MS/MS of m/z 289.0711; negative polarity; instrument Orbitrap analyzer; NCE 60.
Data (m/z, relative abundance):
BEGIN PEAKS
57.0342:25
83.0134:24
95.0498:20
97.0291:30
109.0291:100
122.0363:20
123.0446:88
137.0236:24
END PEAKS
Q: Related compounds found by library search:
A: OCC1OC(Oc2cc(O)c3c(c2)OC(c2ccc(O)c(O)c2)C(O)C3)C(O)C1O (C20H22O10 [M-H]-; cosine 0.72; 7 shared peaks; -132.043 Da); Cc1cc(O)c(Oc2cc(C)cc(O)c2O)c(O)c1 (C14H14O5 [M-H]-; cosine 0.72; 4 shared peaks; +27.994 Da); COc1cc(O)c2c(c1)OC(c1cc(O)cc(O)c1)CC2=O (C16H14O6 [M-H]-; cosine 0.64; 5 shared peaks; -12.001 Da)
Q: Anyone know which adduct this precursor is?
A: [M-H]-
Q: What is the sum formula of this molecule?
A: C15H14O6
Q: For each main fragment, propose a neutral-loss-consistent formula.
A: 137.0236 C7H5O3-; 123.0446 C7H7O2-; 122.0363 C7H6O2-; 109.0291 C6H5O2-; 97.0291 C5H5O2-; 95.0498 C6H7O-; 57.0342 C3H5O-
Q: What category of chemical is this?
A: Flavonoids / Flavans
Q: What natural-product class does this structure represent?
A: Shikimates and Phenylpropanoids / Flavonoids / Flavan-3-ols
Q: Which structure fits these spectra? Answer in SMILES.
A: Oc1cc(O)c2c(c1)OC(c1ccc(O)c(O)c1)C(O)C2
Q: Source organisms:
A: Camellia sinensis, Vitis vinifera and others
